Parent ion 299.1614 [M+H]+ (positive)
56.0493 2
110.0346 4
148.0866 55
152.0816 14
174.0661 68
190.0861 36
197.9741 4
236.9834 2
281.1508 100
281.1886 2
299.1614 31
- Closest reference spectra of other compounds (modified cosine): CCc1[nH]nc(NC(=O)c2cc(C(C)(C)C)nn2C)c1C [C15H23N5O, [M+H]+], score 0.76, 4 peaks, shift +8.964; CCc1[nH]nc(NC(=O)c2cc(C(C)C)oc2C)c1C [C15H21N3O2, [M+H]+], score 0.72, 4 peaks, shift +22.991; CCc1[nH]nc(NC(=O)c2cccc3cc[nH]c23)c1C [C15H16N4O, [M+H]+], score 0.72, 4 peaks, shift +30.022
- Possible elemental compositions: C15H18N6O (-0.3 ppm), C13H27ClO5 (-1.9 ppm), C12H27FN2OS2 (-2.5 ppm), C12H24F2N2O2S (+4.9 ppm), C14H22F4O2 (-4.9 ppm); 16 CHNOPSFCl formulas within 5 ppm
- State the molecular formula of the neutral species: C15H18N6O
- SMILES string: Cc1nn(C)c2ncc(C(=O)Nc3cc(C(C)C)[nH]n3)cc12
- Which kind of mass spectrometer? Orbitrap ID-X
- Energy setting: 30% (normalized)
